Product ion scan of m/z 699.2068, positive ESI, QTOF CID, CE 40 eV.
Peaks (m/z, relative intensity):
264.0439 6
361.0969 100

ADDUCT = [2M+Na]+
FORMULA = C16H16F2N2O4
PRECURSOR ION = C32H32F4N4NaO8+
